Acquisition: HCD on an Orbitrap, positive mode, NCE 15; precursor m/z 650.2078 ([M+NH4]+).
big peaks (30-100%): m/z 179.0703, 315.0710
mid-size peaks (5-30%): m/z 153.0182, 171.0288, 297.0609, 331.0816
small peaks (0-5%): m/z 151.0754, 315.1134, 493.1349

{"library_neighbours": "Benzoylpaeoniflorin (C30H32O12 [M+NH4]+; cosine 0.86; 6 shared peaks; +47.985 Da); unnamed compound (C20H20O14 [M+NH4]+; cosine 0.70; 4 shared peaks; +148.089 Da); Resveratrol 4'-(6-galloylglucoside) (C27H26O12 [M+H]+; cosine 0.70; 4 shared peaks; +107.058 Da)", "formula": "C30H32O15", "fragments": "315.0710 C13H15O9+, 297.0609 C13H13O8+, 179.0703 C10H11O3+, 171.0288 C7H7O5+, 153.0182 C7H5O4+", "class": "Lipids and lipid-like molecules > Prenol lipids", "smiles": "C(OC(=O)c1cc(O)c(O)c(O)c1)C1OC(OC23CC4C5(O)CC2(C)OC(O5)C43COC(=O)c2ccccc2)C(O)C(O)C1O", "name": "galloylpaeoniflorin", "main_family": "Paeoniaceae"}
